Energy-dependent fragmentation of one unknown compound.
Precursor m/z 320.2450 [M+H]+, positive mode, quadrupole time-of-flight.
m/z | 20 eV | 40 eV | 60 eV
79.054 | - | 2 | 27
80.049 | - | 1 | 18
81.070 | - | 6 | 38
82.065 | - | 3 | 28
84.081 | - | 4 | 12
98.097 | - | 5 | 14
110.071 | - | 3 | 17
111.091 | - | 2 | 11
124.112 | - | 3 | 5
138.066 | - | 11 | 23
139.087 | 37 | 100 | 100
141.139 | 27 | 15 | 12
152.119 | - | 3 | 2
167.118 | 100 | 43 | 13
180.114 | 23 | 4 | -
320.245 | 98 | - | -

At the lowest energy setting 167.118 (C9H15N2O+) is the base peak; at the highest, 139.087 (C7H11N2O+) is.
Fragments	180.114 C9H14N3O+, 167.118 C9H15N2O+, 141.139 C8H17N2+, 139.087 C7H11N2O+, 138.066 C6H8N3O+, 111.091 C6H11N2+, 110.071 C5H8N3+, 98.097 C6H12N+
Formula	C17H29N5O
Smiles	Cc1nn(C(C)C)c(C)c1NC(=O)N1C2CCC1CN(C)CC2
